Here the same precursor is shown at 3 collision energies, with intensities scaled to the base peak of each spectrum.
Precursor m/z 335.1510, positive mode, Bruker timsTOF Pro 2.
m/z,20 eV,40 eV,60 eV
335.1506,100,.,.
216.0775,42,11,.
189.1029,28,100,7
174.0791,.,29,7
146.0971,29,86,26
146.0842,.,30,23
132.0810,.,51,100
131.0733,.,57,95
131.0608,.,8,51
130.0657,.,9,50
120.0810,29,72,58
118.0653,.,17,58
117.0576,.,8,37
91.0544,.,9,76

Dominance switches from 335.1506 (C19H19N4O2+) to 132.0810 (C9H10N+) across the collision energy range.
Question: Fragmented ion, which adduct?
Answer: [M+H]+
Question: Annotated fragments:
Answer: 216.0775 C11H10N3O2+, 189.1029 C11H13N2O+, 174.0791 C10H10N2O+, 146.0971 C10H12N+, 146.0842 C9H10N2+, 132.0810 C9H10N+, 131.0733 C9H9N+, 131.0608 C8H7N2+
Question: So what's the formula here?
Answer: C19H18N4O2
Question: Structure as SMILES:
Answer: C(=O)(Nc1cccc(C#N)c1)C(=O)N1CCN(C)c2ccccc2C1
